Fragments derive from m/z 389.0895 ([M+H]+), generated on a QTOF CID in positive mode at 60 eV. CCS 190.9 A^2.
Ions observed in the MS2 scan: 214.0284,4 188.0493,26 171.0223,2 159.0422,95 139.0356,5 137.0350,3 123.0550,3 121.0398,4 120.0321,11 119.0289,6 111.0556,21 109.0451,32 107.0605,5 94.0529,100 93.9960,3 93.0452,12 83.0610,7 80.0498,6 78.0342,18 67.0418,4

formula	C15H15F3N4O3S
name	3-[5-(methylsulfamoyl)pyridin-2-yl]-1-{[3-(trifluoromethyl)phenyl]methyl}urea
smiles	CNS(=O)(=O)c1ccc(NC(=O)NCc2cccc(C(F)(F)F)c2)nc1
